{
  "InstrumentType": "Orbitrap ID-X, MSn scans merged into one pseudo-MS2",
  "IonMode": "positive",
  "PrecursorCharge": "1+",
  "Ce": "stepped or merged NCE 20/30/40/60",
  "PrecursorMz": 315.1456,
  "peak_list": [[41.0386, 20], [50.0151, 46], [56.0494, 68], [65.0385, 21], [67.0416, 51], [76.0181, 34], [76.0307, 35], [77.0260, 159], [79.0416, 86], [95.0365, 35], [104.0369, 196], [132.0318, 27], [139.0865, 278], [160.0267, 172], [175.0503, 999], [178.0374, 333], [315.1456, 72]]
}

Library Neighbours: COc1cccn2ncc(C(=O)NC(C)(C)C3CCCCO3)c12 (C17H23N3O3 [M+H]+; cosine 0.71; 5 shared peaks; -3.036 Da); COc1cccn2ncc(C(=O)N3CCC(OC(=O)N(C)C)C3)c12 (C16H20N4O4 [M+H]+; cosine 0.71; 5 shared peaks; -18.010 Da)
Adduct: [M+H]+
Neutral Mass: 314.1379
Candidate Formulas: C8H20ClFN8O2 (+0.5 ppm), C16H18N4O3 (+1.4 ppm), C11H21F3N4OS (-1.6 ppm), C10H24Cl2N6O (-1.7 ppm), C12H23FO8 (+2.0 ppm); 19 CHNOPSFCl formulas within 5 ppm
Formula: C16H18N4O3
Smiles: COc1cccn2ncc(C(=O)N3CCN(C4CC4)C(=O)C3)c12
